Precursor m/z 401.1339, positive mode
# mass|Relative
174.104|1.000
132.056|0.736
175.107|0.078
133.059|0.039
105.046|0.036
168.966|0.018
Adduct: [M+H]+
Formula: C20H25BrN4
Fragments: 174.104 C10H12N3+; 132.056 C7H6N3+
Smiles: c1nn(C(C)C)c2ncc(CNC(C)(C)Cc3ccc(Br)cc3)cc12
Instrument: Bruker timsTOF Pro 2
Collision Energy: stepped 20/40/60 eV
Ccs: 194.9
